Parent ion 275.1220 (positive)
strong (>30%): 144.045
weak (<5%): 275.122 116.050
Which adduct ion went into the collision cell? [M+H]+. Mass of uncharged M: 274.1140. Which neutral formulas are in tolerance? C7H20ClFN6S (+1.6 ppm), C15H18N2OS (+2.7 ppm), C11H18N2O6 (-6.4 ppm), C12H16F2N2O3 (+6.7 ppm), C7H15ClN10 (-8.2 ppm); 27 CHNOPSFCl formulas within 10 ppm. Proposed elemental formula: C15H18N2OS. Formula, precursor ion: C15H19N2OS+. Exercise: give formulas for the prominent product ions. 144.045 C9H6NO+. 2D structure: CC1SCCN(C(=O)c2ccc3cc[nH]c3c2)C1C. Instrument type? Bruker timsTOF Pro 2. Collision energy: 20 eV. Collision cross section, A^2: 163.7.
